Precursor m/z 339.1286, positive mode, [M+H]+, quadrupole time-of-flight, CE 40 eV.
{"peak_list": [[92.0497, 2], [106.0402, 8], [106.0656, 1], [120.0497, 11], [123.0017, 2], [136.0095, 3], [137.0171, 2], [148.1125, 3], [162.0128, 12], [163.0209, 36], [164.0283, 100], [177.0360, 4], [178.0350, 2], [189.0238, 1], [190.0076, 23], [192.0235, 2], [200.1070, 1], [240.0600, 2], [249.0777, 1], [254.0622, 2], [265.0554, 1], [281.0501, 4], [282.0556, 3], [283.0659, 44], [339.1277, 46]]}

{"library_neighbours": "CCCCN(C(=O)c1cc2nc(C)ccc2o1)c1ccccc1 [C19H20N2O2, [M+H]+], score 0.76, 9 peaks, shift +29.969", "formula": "C18H18N4OS", "smiles": "CCCCN(C(=O)c1cnc(-c2ncccn2)s1)c1ccccc1"}
